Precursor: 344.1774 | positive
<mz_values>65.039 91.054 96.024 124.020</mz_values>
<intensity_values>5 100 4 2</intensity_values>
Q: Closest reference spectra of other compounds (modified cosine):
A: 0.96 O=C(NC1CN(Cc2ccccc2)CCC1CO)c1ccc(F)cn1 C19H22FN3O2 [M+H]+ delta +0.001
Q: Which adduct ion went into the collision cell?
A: [M+H]+
Q: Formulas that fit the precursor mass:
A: C19H22FN3O2 (+1.5 ppm), C17H27FNO3P (-3.3 ppm), C14H25N5O3S (+6.7 ppm), C15H18FN9 (+9.3 ppm); 44 CHNOPSFCl formulas within 10 ppm
Q: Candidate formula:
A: C19H22FN3O2
Q: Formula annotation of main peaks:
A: 96.024 C5H3FN+, 91.054 C7H7+, 65.039 C5H5+
Q: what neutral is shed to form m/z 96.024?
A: C14H20N2O2
Q: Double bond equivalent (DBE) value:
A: 10
Q: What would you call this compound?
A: N-[1-benzyl-4-(hydroxymethyl)piperidin-3-yl]-5-fluoropyridine-3-carboxamide
Q: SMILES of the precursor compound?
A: O=C(NC1CN(Cc2ccccc2)CCC1CO)c1cncc(F)c1
Q: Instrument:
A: Bruker timsTOF Pro 2
Q: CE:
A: 60 eV
Q: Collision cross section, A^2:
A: 187.7
